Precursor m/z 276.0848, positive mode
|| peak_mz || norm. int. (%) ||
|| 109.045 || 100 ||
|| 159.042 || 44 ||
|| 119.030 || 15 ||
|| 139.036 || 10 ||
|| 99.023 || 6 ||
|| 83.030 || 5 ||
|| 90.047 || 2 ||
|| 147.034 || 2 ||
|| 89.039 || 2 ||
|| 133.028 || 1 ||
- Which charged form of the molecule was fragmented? [M+H]+
- Candidate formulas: C12H12F3NO3 (+2.2 ppm), C10H17N3O2S2 (+4.7 ppm), C14H13NO5 (-6.7 ppm); 29 CHNOPSFCl formulas within 10 ppm
- Composition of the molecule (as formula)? C12H12F3NO3
- Substructures: ester, amide, methoxy, benzene ring, trifluoromethyl
- Assigned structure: COC(=O)CNC(=O)Cc1ccc(C(F)(F)F)cc1
- Which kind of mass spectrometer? Bruker timsTOF Pro 2
- Collision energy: 60 eV
- CCS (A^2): 159.4
